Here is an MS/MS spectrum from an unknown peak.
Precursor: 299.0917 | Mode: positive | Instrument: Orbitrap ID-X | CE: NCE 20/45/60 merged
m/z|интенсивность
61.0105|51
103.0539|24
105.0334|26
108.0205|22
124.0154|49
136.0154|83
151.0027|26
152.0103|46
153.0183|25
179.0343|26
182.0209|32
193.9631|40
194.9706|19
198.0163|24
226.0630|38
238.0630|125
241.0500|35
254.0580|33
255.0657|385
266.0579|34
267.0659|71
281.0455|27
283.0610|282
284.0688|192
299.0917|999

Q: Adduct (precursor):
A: [M+H]+
Q: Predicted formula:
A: C17H14O5
Q: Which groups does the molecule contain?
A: phenol; methoxy; benzene ring
Q: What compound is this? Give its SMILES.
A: COc1cc(O)c2c(=O)cc(-c3ccccc3)oc2c1OC
Q: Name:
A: Moslosooflavone
Q: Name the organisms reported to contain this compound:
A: Andrographis paniculata, Uvaria rufa, Mosla soochowensis, Mosla soochouensis, among others
